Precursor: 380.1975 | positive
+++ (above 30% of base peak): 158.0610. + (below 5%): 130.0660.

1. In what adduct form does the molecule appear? [M+H]+
2. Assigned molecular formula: C22H25N3O3
3. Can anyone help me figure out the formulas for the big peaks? 158.0610 C10H8NO+; 130.0660 C9H8N+
4. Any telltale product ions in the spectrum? 130.0660 = indolylmethyl (quinolinium)
5. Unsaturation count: 12
6. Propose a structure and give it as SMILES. C(=O)(NC1CCN(C(=O)c2cn(C)c3ccccc23)CC1)c1cc(C)oc1C
7. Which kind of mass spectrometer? Bruker timsTOF Pro 2
8. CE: 40 eV
9. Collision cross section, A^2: 199.3
